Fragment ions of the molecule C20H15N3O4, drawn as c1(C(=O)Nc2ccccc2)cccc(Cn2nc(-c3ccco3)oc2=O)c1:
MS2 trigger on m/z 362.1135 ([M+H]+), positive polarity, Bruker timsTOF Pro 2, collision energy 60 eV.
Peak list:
TALL [over 30%] | 89.0393 [C7H5+],90.0472 [C7H6+],115.0549,118.0419,195.0684 [C13H9NO+]
MEDIUM [5 to 30%] | 106.0650 [C7H8N+],141.0708,152.0630,165.0701,167.0739 [C12H9N+],180.0813 [C13H10N+],190.0668 [C14H8N+],191.0729 [C14H9N+],192.0813 [C14H10N+],208.0766 [C14H10NO+],209.0826
